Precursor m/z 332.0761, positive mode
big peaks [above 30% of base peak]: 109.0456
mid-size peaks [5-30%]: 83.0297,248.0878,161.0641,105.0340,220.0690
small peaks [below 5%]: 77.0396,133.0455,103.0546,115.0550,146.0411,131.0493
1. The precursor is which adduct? [M+H]+
2. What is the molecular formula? C17H14FNO3S
3. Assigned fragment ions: 109.0456 C7H6F+
4. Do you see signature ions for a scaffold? 109.0456 = fluorobenzyl
5. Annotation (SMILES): O=S(=O)(Cc1cccc(F)c1)Cc1cc(-c2ccccc2)on1
6. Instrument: Bruker timsTOF Pro 2
7. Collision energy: 60 eV
8. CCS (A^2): 169.5
